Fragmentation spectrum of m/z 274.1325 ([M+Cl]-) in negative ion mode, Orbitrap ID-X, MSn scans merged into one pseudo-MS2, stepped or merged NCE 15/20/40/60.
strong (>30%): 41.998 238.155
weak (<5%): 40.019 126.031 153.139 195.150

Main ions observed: 238.155 C12H20N3O2-; 126.031 C4H4N3O2-; 41.998 CNO-. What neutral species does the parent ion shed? ClH (hydrogen chloride) to 238.155. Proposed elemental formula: C12H21N3O2. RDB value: 4. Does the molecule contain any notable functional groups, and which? pyrimidine, long alkyl chain. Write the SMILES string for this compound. O=c1[nH]c(NCCCCCCCC)cc(=O)[nH]1.
